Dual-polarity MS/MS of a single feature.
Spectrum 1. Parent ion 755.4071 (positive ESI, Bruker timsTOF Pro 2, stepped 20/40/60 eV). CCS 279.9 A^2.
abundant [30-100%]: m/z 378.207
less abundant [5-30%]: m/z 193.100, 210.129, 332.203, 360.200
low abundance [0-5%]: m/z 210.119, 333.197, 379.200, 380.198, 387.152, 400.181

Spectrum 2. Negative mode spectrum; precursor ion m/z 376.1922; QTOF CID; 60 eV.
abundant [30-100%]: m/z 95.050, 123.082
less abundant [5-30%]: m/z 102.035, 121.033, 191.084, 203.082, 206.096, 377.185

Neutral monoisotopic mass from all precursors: 377.1999 from 755.4071 as [2M+H]+; 377.1995 from 376.1922 as [M-H]-.
Composition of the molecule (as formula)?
C24H27NO3
Key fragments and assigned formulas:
from the [2M+H]+ precursor, 378.207 C24H28NO3+, 332.203 C23H26NO+, 210.129 C15H16N+, 193.100 C15H13+
Which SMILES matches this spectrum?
O=C(O)C1CCC(CC(=O)N2Cc3ccccc3CC2c2ccccc2)CC1
